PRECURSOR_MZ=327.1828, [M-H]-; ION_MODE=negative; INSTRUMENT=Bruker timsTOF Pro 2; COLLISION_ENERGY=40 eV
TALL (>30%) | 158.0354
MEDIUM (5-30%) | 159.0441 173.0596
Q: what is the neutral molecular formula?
C18H24N4O2
Proposed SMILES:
CC(=O)Nc1ccc(-c2noc(C(C)N3C(C)CCC3C)n2)cc1
